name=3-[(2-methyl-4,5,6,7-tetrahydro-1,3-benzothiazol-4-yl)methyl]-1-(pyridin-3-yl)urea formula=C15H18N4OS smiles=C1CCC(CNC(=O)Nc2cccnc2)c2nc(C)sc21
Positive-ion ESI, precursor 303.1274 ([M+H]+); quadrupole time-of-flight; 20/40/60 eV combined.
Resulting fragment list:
78.034 0.04 C5H4N+;
81.070 0.03;
91.055 0.11;
97.011 0.05 C5H5S+;
121.040 1.00 C6H5N2O+;
125.043 0.11 C7H9S+;
126.040 0.03;
154.069 0.07 C8H12NS+;
166.069 0.34 C9H12NS+;
183.096 0.55 C9H15N2S+;
185.091 0.03;
209.075 0.06 C10H13N2OS+;
303.127 0.02 C15H19N4OS+
Ion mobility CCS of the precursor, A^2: 172.0
